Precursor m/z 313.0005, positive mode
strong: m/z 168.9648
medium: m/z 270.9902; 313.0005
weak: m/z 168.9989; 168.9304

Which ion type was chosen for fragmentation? [M+H]+
Suggest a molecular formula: C12H13BrN2OS
Assign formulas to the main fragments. 270.9902 C10H12BrN2S+; 168.9648 C7H6Br+
Please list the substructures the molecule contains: amide; thioether; benzene ring; aryl bromide
Structure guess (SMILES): CC(=O)N1CCN=C1SCc1ccc(Br)cc1
MS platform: Orbitrap ID-X
Collision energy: 20% (normalized)
